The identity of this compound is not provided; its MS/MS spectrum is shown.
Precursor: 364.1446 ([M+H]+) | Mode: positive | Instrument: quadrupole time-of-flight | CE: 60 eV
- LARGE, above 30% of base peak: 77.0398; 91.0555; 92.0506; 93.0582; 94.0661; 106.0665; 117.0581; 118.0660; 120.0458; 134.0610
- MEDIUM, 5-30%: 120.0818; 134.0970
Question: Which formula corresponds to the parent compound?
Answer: C16H21N5O3S
Question: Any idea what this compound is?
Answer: 2-[(1-cyclopropyl-1H-1,2,3,4-tetrazol-5-yl)methanesulfonyl]-N-phenyl-N-(propan-2-yl)acetamide
Question: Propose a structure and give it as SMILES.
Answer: CC(C)N(C(=O)CS(=O)(=O)Cc1nnnn1C1CC1)c1ccccc1
